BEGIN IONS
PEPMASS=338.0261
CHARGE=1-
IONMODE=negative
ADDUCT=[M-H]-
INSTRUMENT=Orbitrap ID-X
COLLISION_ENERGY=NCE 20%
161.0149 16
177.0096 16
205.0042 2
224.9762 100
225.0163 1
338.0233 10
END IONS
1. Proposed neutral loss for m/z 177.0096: C10H6Cl
2. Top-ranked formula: C15H14ClNO4S
3. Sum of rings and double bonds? 9
4. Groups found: carboxylic acid; sulfonamide; benzene ring; pyrrolidine; aryl chloride
5. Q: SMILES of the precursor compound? O=C(O)C1CCCN1S(=O)(=O)c1cccc2cccc(Cl)c12
